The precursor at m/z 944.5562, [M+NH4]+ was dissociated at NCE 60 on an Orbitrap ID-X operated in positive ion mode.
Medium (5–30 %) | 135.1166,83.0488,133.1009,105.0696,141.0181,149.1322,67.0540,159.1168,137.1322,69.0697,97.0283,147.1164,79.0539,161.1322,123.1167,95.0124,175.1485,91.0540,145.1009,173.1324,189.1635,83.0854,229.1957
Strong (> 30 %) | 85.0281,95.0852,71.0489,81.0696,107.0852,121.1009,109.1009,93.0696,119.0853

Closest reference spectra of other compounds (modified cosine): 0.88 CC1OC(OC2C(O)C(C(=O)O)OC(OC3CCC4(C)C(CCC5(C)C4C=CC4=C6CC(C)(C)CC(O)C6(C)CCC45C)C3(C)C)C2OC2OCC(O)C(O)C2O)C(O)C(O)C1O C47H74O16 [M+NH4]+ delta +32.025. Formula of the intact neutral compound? C48H78O17. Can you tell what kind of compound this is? Prenol lipids / Terpene glycosides. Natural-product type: Terpenoids; Triterpenoids. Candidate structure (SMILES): CC1OC(OC2C(OC3C(OC4CCC5(C)C(CCC6(C)C5CC=C5C7CC(C)(C)CC(O)C7(C)CCC56C)C4(C)C)OC(C(=O)O)C(O)C3O)OC(CO)C(O)C2O)C(O)C(O)C1O. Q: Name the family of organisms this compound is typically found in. Fabaceae.
